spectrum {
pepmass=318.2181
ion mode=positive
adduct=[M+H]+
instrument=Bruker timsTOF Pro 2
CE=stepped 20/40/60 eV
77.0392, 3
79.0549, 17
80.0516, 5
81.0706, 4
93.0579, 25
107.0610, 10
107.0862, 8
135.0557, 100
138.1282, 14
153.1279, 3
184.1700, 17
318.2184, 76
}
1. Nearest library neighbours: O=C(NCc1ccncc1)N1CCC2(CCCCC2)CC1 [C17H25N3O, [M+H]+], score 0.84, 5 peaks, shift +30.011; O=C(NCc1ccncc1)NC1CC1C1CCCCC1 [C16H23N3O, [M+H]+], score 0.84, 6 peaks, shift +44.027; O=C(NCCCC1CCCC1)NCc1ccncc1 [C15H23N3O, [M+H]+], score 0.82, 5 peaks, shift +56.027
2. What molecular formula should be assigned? C18H27N3O2
3. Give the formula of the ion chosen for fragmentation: C18H28N3O2+
4. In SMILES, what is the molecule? CCOC1CC(N(C)C(=O)NCc2ccncc2)C12CCCC2
